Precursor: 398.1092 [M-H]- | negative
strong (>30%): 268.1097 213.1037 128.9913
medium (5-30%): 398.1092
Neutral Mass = 399.1150
Formula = C21H19ClFN3O2
Fragments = 268.1097 C15H14N3O2-; 213.1037 C13H13N2O-; 128.9913 C6H3ClF-
Groups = amide; benzene ring; aryl fluoride; aryl chloride
Smiles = Fc1cccc(Cl)c1C(=O)NCc1nn(C2CCCC2)c(=O)c2ccccc12
Instrument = Orbitrap ID-X
Collision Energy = NCE 15
